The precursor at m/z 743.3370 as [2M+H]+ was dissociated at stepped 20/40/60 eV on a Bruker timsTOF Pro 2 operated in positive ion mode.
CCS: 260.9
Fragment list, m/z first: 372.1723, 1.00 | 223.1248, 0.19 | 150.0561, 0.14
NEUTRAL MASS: 371.1645
PRECURSOR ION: C40H45F2N6O6+
FRAGMENTS: 372.1723 C20H23FN3O3+
FORMULA: C20H22FN3O3
RDBE: 11
GROUPS: amide; benzene ring; pyridine; aryl fluoride
SMILES: N1(C(=O)c2ccccc2F)CCCN(C(=O)c2cc(CC)c[nH]c2=O)CC1
